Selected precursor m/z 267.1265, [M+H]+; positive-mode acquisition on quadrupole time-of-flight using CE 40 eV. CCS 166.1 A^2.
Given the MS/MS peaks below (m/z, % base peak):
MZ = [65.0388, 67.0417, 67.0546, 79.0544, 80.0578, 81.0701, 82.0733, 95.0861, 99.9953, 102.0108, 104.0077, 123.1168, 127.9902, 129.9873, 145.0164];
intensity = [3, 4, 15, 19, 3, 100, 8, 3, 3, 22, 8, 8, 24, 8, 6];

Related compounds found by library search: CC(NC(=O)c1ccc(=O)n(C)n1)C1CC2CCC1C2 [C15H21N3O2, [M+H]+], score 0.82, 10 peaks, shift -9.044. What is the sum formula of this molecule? C14H19ClN2O. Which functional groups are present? amide, aryl chloride. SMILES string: CC(NC(=O)c1cc(Cl)c[nH]1)C1CC2CCC1C2.
